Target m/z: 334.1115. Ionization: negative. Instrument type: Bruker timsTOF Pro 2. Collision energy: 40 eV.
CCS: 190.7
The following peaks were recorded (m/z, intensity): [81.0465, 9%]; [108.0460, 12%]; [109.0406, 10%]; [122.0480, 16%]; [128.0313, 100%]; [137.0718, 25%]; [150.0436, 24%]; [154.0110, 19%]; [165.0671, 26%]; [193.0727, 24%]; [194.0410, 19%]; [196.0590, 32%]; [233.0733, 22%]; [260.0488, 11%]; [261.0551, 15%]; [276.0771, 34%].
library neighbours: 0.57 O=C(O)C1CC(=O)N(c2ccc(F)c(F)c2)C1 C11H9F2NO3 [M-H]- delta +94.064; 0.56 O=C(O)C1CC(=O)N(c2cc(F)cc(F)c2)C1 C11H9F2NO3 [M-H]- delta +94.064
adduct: [M-H]-
formula: C15H15F2N5O2
precursor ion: C15H14F2N5O2-
groups: amide; lactam; benzene ring; aryl fluoride
smiles: Cc1c(NC(=O)C2CC(=O)N(c3cc(F)cc(F)c3)C2)nnn1C
